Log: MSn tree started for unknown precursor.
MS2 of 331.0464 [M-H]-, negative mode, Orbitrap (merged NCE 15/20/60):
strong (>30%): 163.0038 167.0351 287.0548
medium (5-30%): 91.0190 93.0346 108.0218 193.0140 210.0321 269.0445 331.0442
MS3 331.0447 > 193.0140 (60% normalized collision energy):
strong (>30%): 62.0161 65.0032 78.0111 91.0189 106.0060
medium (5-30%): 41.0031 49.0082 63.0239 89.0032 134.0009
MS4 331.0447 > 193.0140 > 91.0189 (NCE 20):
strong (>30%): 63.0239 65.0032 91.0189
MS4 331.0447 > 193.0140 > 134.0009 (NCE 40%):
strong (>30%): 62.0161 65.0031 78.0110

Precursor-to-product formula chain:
C16H11O8- -(C7H6O3)-> C9H5O5- -(C3H2O4)-> C6H3O-
C16H11O8- -(C7H6O3)-> C9H5O5- -(C2H3O2)-> C7H2O3-
{"formula": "C16H12O8", "smiles": "COC(=O)c1cc(O)c(C(=O)c2c(O)cccc2C(=O)O)c(O)c1"}
